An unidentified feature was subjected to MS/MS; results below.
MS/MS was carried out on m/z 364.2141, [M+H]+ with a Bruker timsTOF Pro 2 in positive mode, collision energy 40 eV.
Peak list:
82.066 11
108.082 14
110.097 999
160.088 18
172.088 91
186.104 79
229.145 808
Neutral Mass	363.2059
Precursor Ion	C21H26N5O+
Fragments	229.145 C13H17N4+; 186.104 C11H12N3+; 172.088 C10H10N3+; 110.097 C7H12N+
Formula	C21H25N5O
Rdbe	12
Groups	amide, tertiary amine, benzene ring, pyridine, piperidine
Smiles	Cc1ccccc1NC(=O)C(C)N1CCC(c2nnc3ccccn23)CC1
